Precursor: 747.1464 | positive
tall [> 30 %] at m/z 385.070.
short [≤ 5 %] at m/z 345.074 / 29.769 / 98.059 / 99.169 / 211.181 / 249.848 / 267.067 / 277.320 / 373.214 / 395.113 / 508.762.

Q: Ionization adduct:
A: [2M+Na]+
Q: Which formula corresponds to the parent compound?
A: C14H14N6O4S
Q: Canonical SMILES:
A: CN1CCC(NC(=O)c2ccc3c(c2)S(=O)(=O)Nc2ncnn2-3)C1=O
Q: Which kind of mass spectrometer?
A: Bruker timsTOF Pro 2
Q: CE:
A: 40 eV
Q: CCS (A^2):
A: 250.7
